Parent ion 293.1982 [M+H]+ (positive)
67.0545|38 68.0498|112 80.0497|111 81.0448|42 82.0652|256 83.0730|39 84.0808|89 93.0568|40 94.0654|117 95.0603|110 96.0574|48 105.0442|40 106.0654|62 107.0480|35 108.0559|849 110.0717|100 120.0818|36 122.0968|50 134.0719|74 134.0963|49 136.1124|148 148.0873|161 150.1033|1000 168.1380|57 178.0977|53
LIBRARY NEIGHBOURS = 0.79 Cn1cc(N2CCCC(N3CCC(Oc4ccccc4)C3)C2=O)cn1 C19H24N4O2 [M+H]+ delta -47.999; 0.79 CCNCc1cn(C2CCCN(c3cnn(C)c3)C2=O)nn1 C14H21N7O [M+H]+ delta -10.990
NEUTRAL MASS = 292.1899
CANDIDATE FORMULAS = C15H24N4O2 (+3.4 ppm), C14H28O6 (+8.0 ppm), C8H21FN10O (+8.7 ppm); 11 CHNOPSFCl formulas within 10 ppm
FORMULA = C15H24N4O2
FRAGMENTS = 150.1033 C8H12N3+; 148.0873 C8H10N3+; 136.1124 C9H14N+; 108.0559 C5H6N3+; 94.0654 C6H8N+; 82.0652 C5H8N+; 80.0497 C5H6N+; 68.0498 C4H6N+
GROUPS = lactam, methoxy, tertiary amine, piperidine, pyrazole
NAME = 3-methoxy-1'-(1-methyl-1H-pyrazol-4-yl)-[1,3'-bipiperidin]-2'-one
SMILES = C1CCN(c2cnn(C)c2)C(=O)C1N1CCCC(OC)C1
INSTRUMENT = Bruker timsTOF Pro 2
COLLISION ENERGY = 60 eV
CCS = 170.3
